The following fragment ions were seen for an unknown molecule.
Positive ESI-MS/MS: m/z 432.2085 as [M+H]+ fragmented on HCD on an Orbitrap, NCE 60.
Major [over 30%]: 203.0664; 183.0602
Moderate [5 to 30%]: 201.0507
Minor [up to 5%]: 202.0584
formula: C23H27F2N3O3
smiles: CC(C)C(NC(=O)N1CCN(C(c2ccc(F)cc2)c2ccc(F)cc2)CC1)C(=O)O
